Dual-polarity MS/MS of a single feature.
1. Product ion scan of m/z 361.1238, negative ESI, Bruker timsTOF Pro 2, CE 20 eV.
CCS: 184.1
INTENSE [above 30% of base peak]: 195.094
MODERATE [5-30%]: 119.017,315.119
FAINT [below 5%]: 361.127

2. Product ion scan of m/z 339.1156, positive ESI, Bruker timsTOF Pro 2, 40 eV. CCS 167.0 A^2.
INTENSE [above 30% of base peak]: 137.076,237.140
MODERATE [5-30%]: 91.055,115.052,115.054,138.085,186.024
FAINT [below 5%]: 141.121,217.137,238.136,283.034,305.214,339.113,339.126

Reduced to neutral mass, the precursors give 316.1256 from 361.1238 as [M+HCOO]-; 316.1264 from 339.1156 as [M+Na]+.
formula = C14H21FN2O3S
fragments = from the [M+HCOO]- precursor, 315.119 C14H20FN2O3S-; 195.094 C10H12FN2O-; 119.017 C4H7O2S-
smiles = C(Cc1ccc(F)cc1C)NC(=O)NC(C)CS(C)(=O)=O
name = 1-[2-(4-fluoro-2-methylphenyl)ethyl]-3-(1-methanesulfonylpropan-2-yl)urea
